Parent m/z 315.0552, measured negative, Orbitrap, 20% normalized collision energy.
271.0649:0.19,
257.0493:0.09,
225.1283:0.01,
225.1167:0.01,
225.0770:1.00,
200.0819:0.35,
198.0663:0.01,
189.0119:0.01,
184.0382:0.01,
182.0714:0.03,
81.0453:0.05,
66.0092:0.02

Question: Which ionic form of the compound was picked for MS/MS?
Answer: [M-H]-
Question: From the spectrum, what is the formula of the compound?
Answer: C14H12N4O3S
Question: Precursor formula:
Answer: C14H11N4O3S-
Question: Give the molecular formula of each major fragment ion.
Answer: 271.0649 C13H11N4OS-; 257.0493 C12H9N4OS-; 225.0770 C12H9N4O-
Question: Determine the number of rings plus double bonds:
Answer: 11
Question: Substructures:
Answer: carboxylic acid; thioether; benzene ring; pyrimidine
Question: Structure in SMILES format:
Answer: C(C=C)n1c(=O)c2ccccc2n2c(SCC(=O)O)nnc12
